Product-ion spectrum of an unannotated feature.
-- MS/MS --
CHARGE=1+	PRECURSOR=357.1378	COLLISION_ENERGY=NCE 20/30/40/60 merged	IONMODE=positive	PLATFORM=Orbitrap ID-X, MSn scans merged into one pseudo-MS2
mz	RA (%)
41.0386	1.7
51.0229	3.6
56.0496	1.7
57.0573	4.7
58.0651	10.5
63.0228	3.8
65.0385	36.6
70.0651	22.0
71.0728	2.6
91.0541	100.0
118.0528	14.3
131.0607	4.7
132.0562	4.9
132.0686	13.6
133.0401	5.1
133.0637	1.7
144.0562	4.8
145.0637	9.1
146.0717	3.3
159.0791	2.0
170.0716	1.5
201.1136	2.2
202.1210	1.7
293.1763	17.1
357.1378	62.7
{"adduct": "[M+H]+", "neutral_mass": "356.1307", "precursor_ion": "C18H21N4O2S+", "fragments": "132.0686 C8H8N2+, 118.0528 C7H6N2+, 91.0541 C7H7+, 70.0651 C4H8N+, 65.0385 C5H5+", "formula": "C18H20N4O2S", "groups": "nitrile, sulfonamide, benzene ring, pyridine, pyrrolidine", "smiles": "C(c1ccccc1)S(=O)(=O)N(C)C1CCN(c2ccc(C#N)nc2)C1", "name": "N-[1-(6-cyanopyridin-3-yl)pyrrolidin-3-yl]-N-methyl-1-phenylmethanesulfonamide"}
